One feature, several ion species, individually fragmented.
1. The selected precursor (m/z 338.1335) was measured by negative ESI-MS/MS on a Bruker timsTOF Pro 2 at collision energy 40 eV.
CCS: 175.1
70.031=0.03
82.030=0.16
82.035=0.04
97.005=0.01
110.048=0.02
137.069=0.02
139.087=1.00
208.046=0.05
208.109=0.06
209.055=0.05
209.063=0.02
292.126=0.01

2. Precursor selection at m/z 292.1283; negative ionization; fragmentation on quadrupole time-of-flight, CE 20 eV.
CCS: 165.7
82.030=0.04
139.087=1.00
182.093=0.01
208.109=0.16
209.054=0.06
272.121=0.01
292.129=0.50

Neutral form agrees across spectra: 293.1353 from 338.1335 as [M+HCOO]-; 293.1356 from 292.1283 as [M-H]-.
1. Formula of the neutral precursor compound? C12H18F3N3O2
2. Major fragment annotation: from the [M-H]- precursor, 209.054 C7H8F3N2O2-; 208.109 C10H14N3O2-; 139.087 C7H11N2O-; 82.030 C4H4NO-
3. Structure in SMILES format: C1(=O)CN(C(=O)NC(C)CC(F)(F)F)CCN1C1CC1
4. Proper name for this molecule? 4-cyclopropyl-3-oxo-N-(4,4,4-trifluorobutan-2-yl)piperazine-1-carboxamide
